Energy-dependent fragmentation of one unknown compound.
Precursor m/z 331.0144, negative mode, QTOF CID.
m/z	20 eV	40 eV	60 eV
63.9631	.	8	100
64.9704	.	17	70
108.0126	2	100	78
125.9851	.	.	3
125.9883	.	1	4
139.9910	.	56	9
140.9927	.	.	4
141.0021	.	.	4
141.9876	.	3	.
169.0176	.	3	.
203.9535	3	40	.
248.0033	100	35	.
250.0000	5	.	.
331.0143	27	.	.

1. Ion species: [M-H]-
2. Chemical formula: C10H12ClF3N2O3S
3. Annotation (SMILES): CN(C)S(=O)(=O)Nc1ccc(OCC(F)(F)F)c(Cl)c1
